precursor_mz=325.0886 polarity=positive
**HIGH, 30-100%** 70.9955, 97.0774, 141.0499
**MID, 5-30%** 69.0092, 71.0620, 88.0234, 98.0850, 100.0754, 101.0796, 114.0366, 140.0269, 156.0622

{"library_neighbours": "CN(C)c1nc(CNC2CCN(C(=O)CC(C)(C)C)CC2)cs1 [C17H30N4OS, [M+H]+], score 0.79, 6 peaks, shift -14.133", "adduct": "[M+H]+", "formula": "C12H16N6OS2", "groups": "urea; thiazole", "smiles": "CN(C)c1nc(CNC(=O)Nc2nnc(C3CC3)s2)cs1", "name": "1-(5-cyclopropyl-1,3,4-thiadiazol-2-yl)-3-{[2-(dimethylamino)-1,3-thiazol-4-yl]methyl}urea", "instrument": "Bruker timsTOF Pro 2", "collision_energy": "60 eV", "ccs": "179.1"}
